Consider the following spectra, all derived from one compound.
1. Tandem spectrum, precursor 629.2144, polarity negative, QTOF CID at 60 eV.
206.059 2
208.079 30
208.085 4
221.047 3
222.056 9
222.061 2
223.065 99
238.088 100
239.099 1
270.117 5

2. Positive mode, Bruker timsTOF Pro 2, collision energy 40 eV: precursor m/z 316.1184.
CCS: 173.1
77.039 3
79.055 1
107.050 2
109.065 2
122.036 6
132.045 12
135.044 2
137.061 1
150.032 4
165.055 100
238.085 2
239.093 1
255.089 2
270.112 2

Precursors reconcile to 315.1108 from 629.2144 as [2M-H]-, 315.1111 from 316.1184 as [M+H]+.
1. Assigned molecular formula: C17H17NO5
2. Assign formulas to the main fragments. from the [2M-H]- precursor, 238.088 C15H12NO2-, 223.065 C14H9NO2-, 222.056 C14H8NO2-, 208.079 C14H10NO-
3. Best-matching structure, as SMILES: COc1ccc(C(=O)Nc2cccc(CC(=O)O)c2)c(OC)c1
